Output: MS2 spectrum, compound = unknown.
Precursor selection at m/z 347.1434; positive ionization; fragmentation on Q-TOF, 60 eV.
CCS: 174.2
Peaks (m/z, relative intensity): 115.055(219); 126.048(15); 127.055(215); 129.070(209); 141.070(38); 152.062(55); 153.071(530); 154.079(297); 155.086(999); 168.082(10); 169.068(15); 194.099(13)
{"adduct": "[M+H]+", "formula": "C18H22N2O3S", "groups": "urea, benzene ring", "name": "3-(1,1-dioxo-1lambda6-thiolan-3-yl)-1-methyl-1-[2-(naphthalen-1-yl)ethyl]urea", "smiles": "CN(CCc1cccc2ccccc12)C(=O)NC1CCS(=O)(=O)C1"}
